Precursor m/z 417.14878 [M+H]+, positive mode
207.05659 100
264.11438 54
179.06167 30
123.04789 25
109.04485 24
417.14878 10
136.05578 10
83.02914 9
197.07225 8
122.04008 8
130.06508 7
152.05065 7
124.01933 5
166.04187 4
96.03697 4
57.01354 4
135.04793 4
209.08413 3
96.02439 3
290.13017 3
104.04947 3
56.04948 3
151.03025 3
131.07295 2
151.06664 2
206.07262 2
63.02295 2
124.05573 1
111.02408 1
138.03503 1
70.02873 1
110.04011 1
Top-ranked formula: C21H22ClFN4O2. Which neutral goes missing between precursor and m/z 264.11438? C8H8ClN. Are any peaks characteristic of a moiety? 109.04485 = fluorobenzyl. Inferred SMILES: O=C(c1cc(N2CCNC2=O)ccc1F)N1CCCN(c2ccccc2Cl)CC1. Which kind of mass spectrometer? Orbitrap ID-X, MSn scans merged into one pseudo-MS2. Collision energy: stepped or merged NCE 20/30/40/60.
